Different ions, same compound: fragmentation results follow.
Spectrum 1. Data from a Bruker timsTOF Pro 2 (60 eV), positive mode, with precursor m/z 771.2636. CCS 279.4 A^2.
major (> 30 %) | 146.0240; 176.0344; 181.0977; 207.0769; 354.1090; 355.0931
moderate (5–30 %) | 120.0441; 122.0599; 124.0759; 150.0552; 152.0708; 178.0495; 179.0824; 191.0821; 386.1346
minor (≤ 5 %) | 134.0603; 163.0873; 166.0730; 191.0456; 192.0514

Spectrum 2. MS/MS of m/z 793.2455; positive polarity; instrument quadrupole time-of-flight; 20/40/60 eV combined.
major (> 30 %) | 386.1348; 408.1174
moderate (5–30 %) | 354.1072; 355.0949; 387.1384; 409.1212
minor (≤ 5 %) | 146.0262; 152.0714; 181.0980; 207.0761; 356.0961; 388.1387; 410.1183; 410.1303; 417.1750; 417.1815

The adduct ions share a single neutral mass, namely 385.1282 from 771.2636 as [2M+H]+, 385.1281 from 793.2455 as [2M+Na]+.
1. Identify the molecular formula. C19H19N3O6
2. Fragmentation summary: from the [2M+Na]+ precursor, 408.1174 C19H19N3NaO6+
3. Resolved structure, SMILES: COC(=O)c1ccc(NC(=O)C(=O)Nc2cc(C(=O)NC)ccc2OC)cc1
